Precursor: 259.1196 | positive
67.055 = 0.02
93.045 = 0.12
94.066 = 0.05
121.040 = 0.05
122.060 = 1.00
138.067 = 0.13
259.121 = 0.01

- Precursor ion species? [M+H]+
- Which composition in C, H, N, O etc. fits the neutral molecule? C13H14N4O2
- How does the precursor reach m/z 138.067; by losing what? C7H7NO
- Count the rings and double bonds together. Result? 9
- Groups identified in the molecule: amide; pyridine
- Molecular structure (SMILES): Cc1cc(C(=O)Nc2cccc(C(N)=O)n2)c(C)[nH]1
- Exam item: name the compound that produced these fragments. 6-(2,5-dimethyl-1H-pyrrole-3-amido)pyridine-2-carboxamide
- MS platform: Bruker timsTOF Pro 2
- Which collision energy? 20/40/60 eV combined
- CCS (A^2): 161.9
